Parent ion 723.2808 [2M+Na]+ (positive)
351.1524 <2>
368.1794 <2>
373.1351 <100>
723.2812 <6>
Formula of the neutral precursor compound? C15H21F3N2O4. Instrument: Bruker timsTOF Pro 2. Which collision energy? 20 eV. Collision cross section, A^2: 243.3.
